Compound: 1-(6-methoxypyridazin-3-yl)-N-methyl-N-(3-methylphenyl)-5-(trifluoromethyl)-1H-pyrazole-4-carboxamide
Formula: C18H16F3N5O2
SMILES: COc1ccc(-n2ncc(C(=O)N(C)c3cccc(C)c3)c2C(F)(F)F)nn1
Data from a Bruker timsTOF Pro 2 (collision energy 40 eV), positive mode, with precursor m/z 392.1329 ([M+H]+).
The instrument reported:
ProductMz|Height
253.054|1000
372.130|528
202.067|366
244.090|280
271.045|242
205.053|236
352.121|234
174.073|157
251.039|156
289.093|148
233.048|144
261.092|118
